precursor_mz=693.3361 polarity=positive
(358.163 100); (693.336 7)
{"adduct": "[2M+Na]+", "formula": "C18H25NO5", "fragments": "358.163 C18H25NNaO5+", "rdbe": "7", "instrument": "Bruker timsTOF Pro 2", "collision_energy": "20 eV", "ccs": "268.4"}
